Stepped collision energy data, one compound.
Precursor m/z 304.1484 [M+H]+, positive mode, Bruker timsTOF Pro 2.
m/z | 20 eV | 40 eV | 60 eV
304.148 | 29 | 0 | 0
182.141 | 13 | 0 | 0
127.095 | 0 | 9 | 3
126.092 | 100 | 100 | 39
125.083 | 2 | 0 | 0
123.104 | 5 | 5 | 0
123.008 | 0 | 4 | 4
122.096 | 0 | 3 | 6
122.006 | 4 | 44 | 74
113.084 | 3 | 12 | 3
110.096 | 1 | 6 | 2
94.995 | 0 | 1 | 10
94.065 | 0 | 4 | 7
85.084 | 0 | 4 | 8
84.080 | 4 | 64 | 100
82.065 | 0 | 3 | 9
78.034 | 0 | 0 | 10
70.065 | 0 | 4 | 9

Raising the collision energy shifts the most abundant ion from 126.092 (C7H12NO+) to 84.080 (C5H10N+).
{"fragments": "182.141 C10H18N2O+; 126.092 C7H12NO+; 122.006 C6H4NS+; 113.084 C6H11NO+; 84.080 C5H10N+", "formula": "C16H21N3OS", "smiles": "CC(=O)N(CC1CCCN1Cc1cc(C#N)cs1)C1CC1"}
